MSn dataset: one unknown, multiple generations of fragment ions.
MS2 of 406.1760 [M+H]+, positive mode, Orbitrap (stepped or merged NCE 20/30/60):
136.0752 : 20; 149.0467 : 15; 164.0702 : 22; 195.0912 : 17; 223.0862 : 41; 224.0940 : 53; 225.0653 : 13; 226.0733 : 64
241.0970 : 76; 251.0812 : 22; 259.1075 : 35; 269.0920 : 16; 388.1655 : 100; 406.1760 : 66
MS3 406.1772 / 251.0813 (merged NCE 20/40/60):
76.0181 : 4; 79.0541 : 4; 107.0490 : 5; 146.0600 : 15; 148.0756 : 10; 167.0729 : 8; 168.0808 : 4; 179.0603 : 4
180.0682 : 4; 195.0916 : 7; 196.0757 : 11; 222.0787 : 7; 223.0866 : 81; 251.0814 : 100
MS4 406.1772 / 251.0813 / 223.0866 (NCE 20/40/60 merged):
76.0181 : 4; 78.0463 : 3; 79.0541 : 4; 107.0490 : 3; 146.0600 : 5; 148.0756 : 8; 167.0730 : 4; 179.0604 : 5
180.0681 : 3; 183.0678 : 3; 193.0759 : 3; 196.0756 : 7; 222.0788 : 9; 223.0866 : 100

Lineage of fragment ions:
C23H24N3O4+, minus C8H13NO2 gives C15H11N2O2+, minus CO gives C14H11N2O+
FORMULA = C23H23N3O4
SMILES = COc1ccc(C)cc1NC(=O)c1ccc(C(=O)Nc2cc(C)ccc2OC)nc1
NAME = N,N'-bis(2-methoxy-5-methylphenyl)pyridine-2,5-dicarboxamide
